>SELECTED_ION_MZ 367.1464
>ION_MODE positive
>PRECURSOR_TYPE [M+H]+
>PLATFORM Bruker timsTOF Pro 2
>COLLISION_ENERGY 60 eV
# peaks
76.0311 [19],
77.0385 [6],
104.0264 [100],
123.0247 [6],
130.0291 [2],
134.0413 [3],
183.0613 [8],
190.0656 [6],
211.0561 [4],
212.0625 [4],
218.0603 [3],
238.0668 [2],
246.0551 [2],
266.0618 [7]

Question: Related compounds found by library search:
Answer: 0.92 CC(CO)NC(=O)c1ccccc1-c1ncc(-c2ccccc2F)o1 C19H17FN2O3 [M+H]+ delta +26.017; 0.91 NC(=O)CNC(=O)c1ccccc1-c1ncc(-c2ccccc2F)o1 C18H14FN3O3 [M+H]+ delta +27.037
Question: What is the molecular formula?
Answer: C21H19FN2O3
Question: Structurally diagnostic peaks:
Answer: 77.0385 = phenyl
Question: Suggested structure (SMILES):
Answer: N(C(=O)c1ccccc1-c1ncc(-c2ccccc2F)o1)C1CCOCC1
